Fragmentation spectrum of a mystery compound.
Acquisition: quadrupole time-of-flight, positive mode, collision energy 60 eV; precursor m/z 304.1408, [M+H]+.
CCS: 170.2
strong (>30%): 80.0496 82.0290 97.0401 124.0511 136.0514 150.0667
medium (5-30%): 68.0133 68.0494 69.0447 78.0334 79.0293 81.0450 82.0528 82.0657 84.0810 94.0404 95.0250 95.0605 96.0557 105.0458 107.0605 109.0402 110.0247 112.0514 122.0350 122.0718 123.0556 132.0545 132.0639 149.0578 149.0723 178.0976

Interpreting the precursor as [M+H]+ gives M = 304.1408 - 1.0073, i.e. 303.1335 Da.
Tolerance 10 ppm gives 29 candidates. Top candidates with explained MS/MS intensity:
C14H17N5O3 +1.3 ppm, 100%
C11H18FN5O4 -2.5 ppm, 100%
C11H21N5O3S -9.9 ppm, 100%
Equal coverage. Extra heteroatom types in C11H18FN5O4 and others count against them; C14H17N5O3 stands (+1.3 ppm, RDBE 9).
So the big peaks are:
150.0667 C7H8N3O+, loss of C7H10N2O2
136.0514 C6H6N3O+, loss of C8H12N2O2
124.0511 C5H6N3O+, loss of C9H12N2O2
97.0401 C4H5N2O+, loss of C10H13N3O2
82.0290 C4H4NO+, loss of C10H14N4O2
Substructures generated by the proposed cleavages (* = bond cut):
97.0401 *c1ncc[nH]c1=O
82.0290 *c1cc(C)no1
Spectrum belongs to 3-methyl-N-[1-(3-oxo-3,4-dihydropyrazin-2-yl)piperidin-3-yl]-1,2-oxazole-5-carboxamide (C14H17N5O3); structure given as Cc1cc(C(=O)NC2CCCN(c3ncc[nH]c3=O)C2)on1.
